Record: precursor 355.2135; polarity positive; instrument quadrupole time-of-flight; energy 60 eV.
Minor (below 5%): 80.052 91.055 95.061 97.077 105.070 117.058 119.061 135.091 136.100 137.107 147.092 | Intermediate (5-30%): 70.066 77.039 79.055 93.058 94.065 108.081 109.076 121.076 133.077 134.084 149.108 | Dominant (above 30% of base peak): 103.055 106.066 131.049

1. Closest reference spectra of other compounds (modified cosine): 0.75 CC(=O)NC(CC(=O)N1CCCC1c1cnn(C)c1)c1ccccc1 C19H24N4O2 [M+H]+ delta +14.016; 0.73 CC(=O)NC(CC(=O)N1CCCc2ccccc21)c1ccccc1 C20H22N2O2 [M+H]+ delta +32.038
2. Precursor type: [M+H]+
3. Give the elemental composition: C20H26N4O2
4. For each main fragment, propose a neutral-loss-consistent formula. 149.108 C9H13N2+; 131.049 C9H7O+; 109.076 C6H9N2+; 106.066 C7H8N+; 103.055 C8H7+
5. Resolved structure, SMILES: CC(=O)NC(CC(=O)N1CCCC1c1c(C)n[nH]c1C)c1ccccc1
